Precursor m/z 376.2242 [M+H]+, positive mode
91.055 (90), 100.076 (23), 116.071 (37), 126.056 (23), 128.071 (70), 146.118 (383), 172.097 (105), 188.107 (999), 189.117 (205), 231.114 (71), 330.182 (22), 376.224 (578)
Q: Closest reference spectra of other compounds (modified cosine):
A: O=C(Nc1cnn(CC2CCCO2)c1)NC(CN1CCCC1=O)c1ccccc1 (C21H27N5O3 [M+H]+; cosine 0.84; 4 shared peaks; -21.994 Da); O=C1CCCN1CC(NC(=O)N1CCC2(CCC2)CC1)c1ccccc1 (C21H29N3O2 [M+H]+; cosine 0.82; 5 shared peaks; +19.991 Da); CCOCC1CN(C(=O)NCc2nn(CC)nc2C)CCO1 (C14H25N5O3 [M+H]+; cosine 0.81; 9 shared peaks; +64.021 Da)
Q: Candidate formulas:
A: C18H34NO5P (-1.4 ppm), C20H29N3O4 (+3.0 ppm), C14H31F2N3O6 (-3.1 ppm), C16H31FN5O2P (-8.0 ppm); 39 CHNOPSFCl formulas within 10 ppm
Q: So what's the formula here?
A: C20H29N3O4
Q: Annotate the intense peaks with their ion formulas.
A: 189.117 C12H15NO+; 188.107 C12H14NO+; 172.097 C8H14NO3+; 146.118 C7H16NO2+; 91.055 C7H7+
Q: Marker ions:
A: 100.076 = methylene-morpholinium, 91.055 = benzyl/tropylium
Q: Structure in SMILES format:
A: C1CN(C(=O)NC2CC(=O)N(Cc3ccccc3)C2C)CC(COCC)O1
Q: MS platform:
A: Bruker timsTOF Pro 2
Q: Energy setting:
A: 20 eV
Q: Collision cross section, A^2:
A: 191.8
